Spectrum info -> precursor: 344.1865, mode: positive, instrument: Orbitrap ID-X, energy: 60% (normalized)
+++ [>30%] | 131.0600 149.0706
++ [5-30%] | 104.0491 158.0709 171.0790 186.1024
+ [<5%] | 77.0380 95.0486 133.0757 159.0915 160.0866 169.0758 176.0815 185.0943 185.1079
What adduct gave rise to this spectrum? [M+H]+
Determine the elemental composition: C21H21N5
Functional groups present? aniline nitrogen; nitrile; benzene ring; pyridine; imidazole
What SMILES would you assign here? Cc1cc(C)c(C#N)c(N2CC(n3c(C4CC4)nc4ccccc43)C2)n1
